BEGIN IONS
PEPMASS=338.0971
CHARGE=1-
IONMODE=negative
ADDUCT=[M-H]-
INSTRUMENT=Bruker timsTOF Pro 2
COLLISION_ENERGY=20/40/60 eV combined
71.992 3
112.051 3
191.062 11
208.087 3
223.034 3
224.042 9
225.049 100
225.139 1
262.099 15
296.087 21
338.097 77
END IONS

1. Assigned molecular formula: C18H17N3O2S
2. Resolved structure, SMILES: CC(=O)NC(C)C(=O)Nc1nc(-c2cccc3ccccc23)cs1
